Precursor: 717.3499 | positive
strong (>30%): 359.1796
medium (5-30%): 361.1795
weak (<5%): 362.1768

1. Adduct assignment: [2M+H]+
2. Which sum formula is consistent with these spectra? C20H26N2O2S
3. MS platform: Bruker timsTOF Pro 2
4. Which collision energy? 20 eV
5. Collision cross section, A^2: 269.8
